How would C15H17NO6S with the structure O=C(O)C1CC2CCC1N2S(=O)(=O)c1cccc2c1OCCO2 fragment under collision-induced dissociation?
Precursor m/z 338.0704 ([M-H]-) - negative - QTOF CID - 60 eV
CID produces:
STRONG (over 30%)	108.0221,109.0298,121.0296,122.0244,135.0451,140.0725,194.9991
MEDIUM (5 to 30%)	63.9631,93.0349,94.0298,133.0293,134.0380,150.0339,169.9917,188.0021,214.0188
Ion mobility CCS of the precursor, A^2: 168.7
